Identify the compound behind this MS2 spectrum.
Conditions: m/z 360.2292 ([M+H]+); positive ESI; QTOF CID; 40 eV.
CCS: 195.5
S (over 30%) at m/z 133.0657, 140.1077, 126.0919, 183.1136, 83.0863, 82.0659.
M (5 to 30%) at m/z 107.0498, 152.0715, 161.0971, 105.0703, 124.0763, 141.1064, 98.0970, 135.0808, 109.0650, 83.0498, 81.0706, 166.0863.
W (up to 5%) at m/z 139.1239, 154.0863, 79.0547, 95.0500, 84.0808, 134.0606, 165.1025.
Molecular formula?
C20H29N3O3
List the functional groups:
amide, urea, benzene ring, piperidine
Tentative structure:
CCOc1ccc(C2CC2NC(=O)N2CCC(CC(=O)NC)CC2)cc1
Which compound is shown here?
N-[(1R,2S)-2-(4-ethoxyphenyl)cyclopropyl]-4-[(methylcarbamoyl)methyl]piperidine-1-carboxamide
